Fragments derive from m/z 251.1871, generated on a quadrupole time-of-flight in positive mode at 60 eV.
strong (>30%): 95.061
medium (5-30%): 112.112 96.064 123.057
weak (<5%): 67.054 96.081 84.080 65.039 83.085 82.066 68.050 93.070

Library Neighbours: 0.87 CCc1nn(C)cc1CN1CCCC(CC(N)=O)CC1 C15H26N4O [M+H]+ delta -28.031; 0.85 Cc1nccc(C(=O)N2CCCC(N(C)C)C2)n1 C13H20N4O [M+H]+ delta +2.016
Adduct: [M+H]+
Formula: C13H22N4O
Diagnostic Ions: 84.080 = tetrahydropyridinium (piperidine type)
Groups: amide; primary amine; piperidine; pyrazole
Name: 1-[2-(aminomethyl)-3-methylpiperidin-1-yl]-2-(1-methyl-1H-pyrazol-4-yl)ethan-1-one
Smiles: C1CC(C)C(CN)N(C(=O)Cc2cnn(C)c2)C1
